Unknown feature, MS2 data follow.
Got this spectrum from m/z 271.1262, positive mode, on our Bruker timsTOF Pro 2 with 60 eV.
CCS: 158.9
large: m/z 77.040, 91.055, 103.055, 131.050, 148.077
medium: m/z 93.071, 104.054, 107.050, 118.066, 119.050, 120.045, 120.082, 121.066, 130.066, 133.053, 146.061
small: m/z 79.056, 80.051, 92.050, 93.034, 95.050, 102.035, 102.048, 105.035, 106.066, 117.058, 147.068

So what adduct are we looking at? [M+H]+. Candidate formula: C13H16F2N2O2. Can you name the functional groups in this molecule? amide, secondary amine, benzene ring. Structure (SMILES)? CC(F)(F)CNC(=O)C1NCCOc2ccccc21.
